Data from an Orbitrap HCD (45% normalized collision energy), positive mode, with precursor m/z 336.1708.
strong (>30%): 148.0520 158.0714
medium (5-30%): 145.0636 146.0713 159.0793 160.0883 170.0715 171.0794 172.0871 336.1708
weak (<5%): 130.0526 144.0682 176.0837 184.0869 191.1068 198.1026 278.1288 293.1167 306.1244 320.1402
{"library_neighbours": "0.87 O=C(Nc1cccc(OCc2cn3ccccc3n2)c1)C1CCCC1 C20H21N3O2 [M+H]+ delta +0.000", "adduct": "[M+H]+", "candidate_formulas": "C20H21N3O2 (+0.4 ppm), C13H26F4NO2P (-0.6 ppm), C15H22ClN7 (+3.0 ppm), C8H24F2N7O3P (-3.3 ppm), C9H24ClF2N7O2 (-3.8 ppm); 18 CHNOPSFCl formulas within 5 ppm", "formula": "C20H21N3O2", "rdbe": "12", "groups": "methoxy, benzene ring, pyrrolidine, pyrimidine", "smiles": "COc1cccc(C2CCN(c3ncnc4ccccc34)C2)c1OC"}
